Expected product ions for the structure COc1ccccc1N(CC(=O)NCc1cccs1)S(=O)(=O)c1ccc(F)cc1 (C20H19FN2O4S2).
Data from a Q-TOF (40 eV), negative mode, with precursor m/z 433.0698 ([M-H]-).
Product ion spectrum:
82.9961 [25] / 95.0300 [18] / 110.0406 [9] / 158.9919 [42] / 174.0029 [100] /
201.0595 [3] / 265.0215 [9] / 280.0448 [19]
